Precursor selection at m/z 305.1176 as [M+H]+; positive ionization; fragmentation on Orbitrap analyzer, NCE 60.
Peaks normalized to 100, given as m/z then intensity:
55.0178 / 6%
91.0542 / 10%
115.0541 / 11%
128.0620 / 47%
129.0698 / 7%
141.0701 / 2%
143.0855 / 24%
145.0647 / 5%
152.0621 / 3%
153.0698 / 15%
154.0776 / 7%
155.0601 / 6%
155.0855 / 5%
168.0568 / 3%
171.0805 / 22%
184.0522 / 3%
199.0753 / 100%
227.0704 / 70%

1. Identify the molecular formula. C20H16O3
2. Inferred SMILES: Cc1coc2cc3oc(=O)c(Cc4ccccc4)c(C)c3cc12
